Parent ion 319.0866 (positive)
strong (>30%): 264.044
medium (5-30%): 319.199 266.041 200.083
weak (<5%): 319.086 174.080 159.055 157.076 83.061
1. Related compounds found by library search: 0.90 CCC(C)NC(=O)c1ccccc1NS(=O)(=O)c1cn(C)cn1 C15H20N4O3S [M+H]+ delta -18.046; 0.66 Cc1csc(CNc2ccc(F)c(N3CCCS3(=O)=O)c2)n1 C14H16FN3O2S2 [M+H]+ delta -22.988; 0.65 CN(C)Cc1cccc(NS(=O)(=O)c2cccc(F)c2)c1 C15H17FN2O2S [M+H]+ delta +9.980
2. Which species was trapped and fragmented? [M+H]+
3. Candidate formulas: C14H11F5N2O (+0.5 ppm), C14H14N4O3S (+2.1 ppm), C15H15N2O4P (+7.5 ppm); 76 CHNOPSFCl formulas within 10 ppm
4. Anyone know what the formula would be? C14H14N4O3S
5. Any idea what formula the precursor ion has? C14H15N4O3S+
6. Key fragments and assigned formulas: 264.044 C11H10N3O3S+
7. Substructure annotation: amide, aniline nitrogen, sulfonamide, benzene ring, imidazole, alkyne
8. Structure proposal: C#CCNC(=O)c1ccccc1NS(=O)(=O)c1cn(C)cn1
9. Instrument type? Bruker timsTOF Pro 2
10. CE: 20 eV
11. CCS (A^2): 171.7
